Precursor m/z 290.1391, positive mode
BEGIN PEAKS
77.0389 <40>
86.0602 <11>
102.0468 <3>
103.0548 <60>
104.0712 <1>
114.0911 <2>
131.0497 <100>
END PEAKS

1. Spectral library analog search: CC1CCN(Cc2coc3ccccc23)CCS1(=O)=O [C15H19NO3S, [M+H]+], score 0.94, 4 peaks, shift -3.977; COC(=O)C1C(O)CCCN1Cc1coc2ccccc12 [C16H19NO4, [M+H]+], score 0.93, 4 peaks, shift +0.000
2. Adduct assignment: [M+H]+
3. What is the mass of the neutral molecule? 289.1314
4. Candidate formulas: C16H19NO4 (+1.4 ppm), C13H20FNO5 (-2.5 ppm), C17H15N5 (-3.2 ppm), C11H20ClN5O2 (+4.4 ppm), C10H20N5O3P (+5.0 ppm); 22 CHNOPSFCl formulas within 10 ppm
5. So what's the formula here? C16H19NO4
6. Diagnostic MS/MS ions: 77.0389 = phenyl
7. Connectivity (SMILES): O=C(Cc1coc2ccccc12)N1CCOCC1CCO
8. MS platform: Bruker timsTOF Pro 2
9. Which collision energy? 60 eV
10. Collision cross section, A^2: 164.4
